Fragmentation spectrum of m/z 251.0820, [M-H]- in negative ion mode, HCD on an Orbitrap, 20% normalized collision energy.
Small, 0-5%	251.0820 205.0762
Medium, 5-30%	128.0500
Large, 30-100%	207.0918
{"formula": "C15H12N2O2", "fragments": "207.0918 C14H11N2-; 128.0500 C9H6N-", "groups": "carboxylic acid; benzene ring; pyridine; indole", "smiles": "OC(=O)c1cc2ccccc2n1Cc1ccncc1"}
